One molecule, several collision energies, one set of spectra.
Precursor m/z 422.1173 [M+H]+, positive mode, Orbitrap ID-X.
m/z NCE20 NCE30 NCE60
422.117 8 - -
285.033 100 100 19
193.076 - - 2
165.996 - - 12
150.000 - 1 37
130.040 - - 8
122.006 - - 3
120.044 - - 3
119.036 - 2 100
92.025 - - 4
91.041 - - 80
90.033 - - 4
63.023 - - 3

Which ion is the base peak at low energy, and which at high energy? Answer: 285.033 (C14H9N2O3S+) and 119.036 (C7H5NO+), respectively.
Question: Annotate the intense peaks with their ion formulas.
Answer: 285.033 C14H9N2O3S+; 165.996 C7H4NO2S+; 150.000 C7H4NOS+; 119.036 C7H5NO+; 91.041 C6H5N+
Question: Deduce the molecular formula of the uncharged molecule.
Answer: C22H19N3O4S
Question: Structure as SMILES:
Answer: CCOc1ccccc1NC(=O)c1cccc(NS(=O)(=O)c2ccc(C#N)cc2)c1
